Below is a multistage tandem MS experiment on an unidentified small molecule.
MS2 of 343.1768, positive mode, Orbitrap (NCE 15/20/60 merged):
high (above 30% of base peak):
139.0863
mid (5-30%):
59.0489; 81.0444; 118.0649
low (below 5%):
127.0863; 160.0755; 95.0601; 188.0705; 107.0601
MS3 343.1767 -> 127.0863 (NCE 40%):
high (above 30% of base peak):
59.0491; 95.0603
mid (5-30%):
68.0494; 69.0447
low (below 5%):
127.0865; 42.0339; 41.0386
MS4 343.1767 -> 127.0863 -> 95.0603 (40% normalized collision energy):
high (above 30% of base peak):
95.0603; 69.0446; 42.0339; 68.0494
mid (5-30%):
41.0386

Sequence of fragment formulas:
C18H23N4O3+ -(C12H12N2O2)-> C6H11N2O+ -(CH4O)-> C5H7N2+
{"adduct": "[M+H]+", "formula": "C18H22N4O3", "smiles": "CC(=O)N1c2ccccc2CC1C(=O)NCc1cnn(CCOC)c1"}
